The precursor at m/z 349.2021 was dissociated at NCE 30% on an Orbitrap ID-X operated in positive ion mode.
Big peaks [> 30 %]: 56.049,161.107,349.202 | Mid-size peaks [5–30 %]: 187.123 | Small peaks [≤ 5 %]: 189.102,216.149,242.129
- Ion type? [M+H]+
- Which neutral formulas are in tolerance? C17H29FO6 (0.0 ppm), C21H24N4O (-0.5 ppm), C13H28N6O3S (+1.3 ppm); 17 CHNOPSFCl formulas within 5 ppm
- What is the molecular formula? C21H24N4O
- Propose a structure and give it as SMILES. Cc1ccc(NC(=O)N2CC(n3c(C(C)C)nc4ccccc43)C2)cc1
